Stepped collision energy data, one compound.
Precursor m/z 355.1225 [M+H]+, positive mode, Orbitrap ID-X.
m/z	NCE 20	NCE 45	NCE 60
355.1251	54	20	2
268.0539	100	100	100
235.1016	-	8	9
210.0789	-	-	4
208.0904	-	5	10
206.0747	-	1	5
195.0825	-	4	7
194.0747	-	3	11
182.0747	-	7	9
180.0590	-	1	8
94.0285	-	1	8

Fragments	268.0539 C14H10N3OS+
Formula	C18H18N4O2S
Smiles	c1ccc2oc(-c3ccc(NC(=S)NC(=O)C(C)C)c(C)c3)nc2n1
